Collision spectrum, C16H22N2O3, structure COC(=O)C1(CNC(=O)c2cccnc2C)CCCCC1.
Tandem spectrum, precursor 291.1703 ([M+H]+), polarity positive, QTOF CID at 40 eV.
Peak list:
120.0448(100.0) (C7H6NO+), 149.0718(40.9) (C8H9N2O+), 92.0499(31.7) (C6H6N+), 291.1709(11.5) (C16H23N2O3+),
93.0579(6.1) (C6H7N+), 112.1126(4.8) (C7H14N+), 122.0602(4.0) (C7H8NO+)
